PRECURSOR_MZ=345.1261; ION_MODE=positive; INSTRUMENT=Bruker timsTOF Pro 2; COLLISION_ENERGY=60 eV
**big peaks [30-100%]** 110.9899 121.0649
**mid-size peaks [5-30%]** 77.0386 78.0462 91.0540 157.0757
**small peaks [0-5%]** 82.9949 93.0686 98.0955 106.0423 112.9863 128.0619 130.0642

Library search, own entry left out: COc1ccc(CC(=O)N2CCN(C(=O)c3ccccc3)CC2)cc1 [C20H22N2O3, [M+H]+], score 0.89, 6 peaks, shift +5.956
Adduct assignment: [M+H]+
Formulas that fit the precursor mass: C12H23Cl2FN4O2 (+1.8 ppm), C18H20N2O3S (-1.9 ppm), C15H22Cl2N4O (+5.1 ppm); 84 CHNOPSFCl formulas within 10 ppm
Candidate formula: C18H20N2O3S
Assigned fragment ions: 121.0649 C8H9O+; 110.9899 C5H3OS+; 91.0540 C7H7+; 78.0462 C6H6+; 77.0386 C6H5+
Q: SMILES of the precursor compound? C(NC(=O)C1CCCN1C(=O)c1cccs1)c1ccc(OC)cc1
